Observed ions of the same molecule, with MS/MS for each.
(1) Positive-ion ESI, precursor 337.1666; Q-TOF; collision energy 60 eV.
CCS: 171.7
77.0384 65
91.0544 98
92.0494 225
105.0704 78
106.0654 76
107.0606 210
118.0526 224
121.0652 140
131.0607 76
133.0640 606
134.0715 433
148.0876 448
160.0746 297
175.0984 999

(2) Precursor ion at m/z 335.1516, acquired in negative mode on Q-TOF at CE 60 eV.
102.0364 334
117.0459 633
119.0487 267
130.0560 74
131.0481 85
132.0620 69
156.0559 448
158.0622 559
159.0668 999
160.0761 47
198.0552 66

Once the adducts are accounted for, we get 336.1593 from 337.1666 as [M+H]+, 336.1589 from 335.1516 as [M-H]-.
What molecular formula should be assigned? C19H20N4O2. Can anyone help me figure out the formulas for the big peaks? from the [M+H]+ precursor, 175.0984 C9H11N4+, 160.0746 C10H10NO+, 133.0640 C9H9O+, 121.0652 C8H9O+, 92.0494 C6H6N+. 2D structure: COc1cccc(CCC(=O)Nc2ccccc2-c2nncn2C)c1.
